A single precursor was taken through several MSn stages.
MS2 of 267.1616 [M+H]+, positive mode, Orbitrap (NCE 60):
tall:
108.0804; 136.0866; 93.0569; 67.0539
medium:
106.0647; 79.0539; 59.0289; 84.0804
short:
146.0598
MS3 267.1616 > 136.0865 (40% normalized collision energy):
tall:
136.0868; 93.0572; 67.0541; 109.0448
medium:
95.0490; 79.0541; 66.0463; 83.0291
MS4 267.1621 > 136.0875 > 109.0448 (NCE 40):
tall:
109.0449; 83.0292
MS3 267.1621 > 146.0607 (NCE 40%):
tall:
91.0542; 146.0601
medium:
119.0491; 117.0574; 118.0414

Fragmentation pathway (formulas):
C13H20FN4O+ -(C6H10FNO)-> C7H10N3+
- Proposed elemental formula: C13H19FN4O
- Can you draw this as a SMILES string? n1nc2c(n1C)CC(C(=O)N1CCCC1CF)CC2
